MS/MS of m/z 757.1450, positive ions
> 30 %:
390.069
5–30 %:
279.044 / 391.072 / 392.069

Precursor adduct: [2M+Na]+
Which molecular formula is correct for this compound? C19H14FN3O2S
Instrument: Bruker timsTOF Pro 2
CE: 20/40/60 eV combined
Collision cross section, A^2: 247.0
